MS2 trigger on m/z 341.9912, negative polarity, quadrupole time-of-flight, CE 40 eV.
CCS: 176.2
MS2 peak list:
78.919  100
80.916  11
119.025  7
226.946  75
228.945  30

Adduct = [M-H]-
Formula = C12H14BrN3O2S
Diagnostic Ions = 78.919 = bromide
Smiles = Cc1cc(Br)oc1C(=O)Nc1nnc(C(C)(C)C)s1
